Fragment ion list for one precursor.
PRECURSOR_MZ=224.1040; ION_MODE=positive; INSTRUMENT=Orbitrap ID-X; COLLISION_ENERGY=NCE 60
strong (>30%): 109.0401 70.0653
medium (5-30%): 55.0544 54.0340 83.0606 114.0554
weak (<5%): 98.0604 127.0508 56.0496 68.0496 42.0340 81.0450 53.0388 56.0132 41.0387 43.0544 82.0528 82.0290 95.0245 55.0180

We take [M+H]+, so the intact neutral weighs 224.1040 - 1.0073 = 223.0967 Da.
Within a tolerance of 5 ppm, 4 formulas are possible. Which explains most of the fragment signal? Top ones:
C7H14FN3O4 -0.5 ppm, 54%
C8H18NO4P -2.8 ppm, 50%
C9H18ClNO3 -3.6 ppm, 38%
C10H13N3O3 +4.6 ppm, 100%
Taking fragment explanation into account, C10H13N3O3 ranks highest (+4.6 ppm; RDBE 6).
Subformula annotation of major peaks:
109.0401 C5H5N2O+, loss of C5H9NO2
83.0606 C4H7N2+, loss of C6H7NO3
70.0653 C4H8N+, loss of C6H6N2O3; pyrrolinium (proline/pyrrolidine immonium)
55.0544 C4H7+, loss of C6H7N3O3
54.0340 C3H4N+, loss of C7H10N2O3
These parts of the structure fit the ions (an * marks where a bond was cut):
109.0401 *C(=O)c1ccnn1C
83.0606 *c1ccnn1C
70.0653 *C1CCCN1*
Note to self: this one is Cn1nccc1C(=O)N1CCCC1C(=O)O, C10H13N3O3.
